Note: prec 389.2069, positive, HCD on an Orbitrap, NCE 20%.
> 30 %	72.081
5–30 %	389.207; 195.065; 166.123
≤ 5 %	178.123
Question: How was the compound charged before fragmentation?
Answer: [M+H]+
Question: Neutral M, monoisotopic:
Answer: 388.1998
Question: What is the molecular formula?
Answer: C21H28N2O5
Question: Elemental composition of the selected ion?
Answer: C21H29N2O5+
Question: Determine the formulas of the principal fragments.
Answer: 195.065 C10H11O4+; 166.123 C10H16NO+; 72.081 C4H10N+
Question: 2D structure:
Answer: COc1cc(C(=O)NCc2ccc(OCCN(C)C)cc2)cc(OC)c1OC
Question: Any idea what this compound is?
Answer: trimethobenzamide
